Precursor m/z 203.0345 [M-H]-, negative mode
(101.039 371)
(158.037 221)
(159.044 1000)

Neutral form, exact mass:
204.0423
Formula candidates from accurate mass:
C11H8O4 (-2.4 ppm), C5H9N4O3P (+2.7 ppm), C6H8F4O3 (+4.0 ppm), C12H9FS (+4.3 ppm); 6 CHNOPSFCl formulas within 5 ppm
Formula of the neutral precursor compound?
C11H8O4
Unsaturation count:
8
Annotation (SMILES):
Cc1c(C(=O)O)oc2ccccc2c1=O
Any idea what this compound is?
3-methyl-4-oxo-4H-chromene-2-carboxylic acid
Instrument:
Orbitrap ID-X
Collision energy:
NCE 60
